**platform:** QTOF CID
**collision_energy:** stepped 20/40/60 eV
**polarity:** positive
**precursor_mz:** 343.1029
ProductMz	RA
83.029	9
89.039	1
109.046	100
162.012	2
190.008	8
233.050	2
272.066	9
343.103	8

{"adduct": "[M+H]+", "fragments": "190.008 C8H4N3OS+, 109.046 C7H6F+", "diagnostic_ions": "109.046 = fluorobenzyl", "formula": "C17H15FN4OS", "rdbe": "12", "smiles": "CCN(Cc1cccc(F)c1)C(=O)c1csc(-c2cnccn2)n1"}
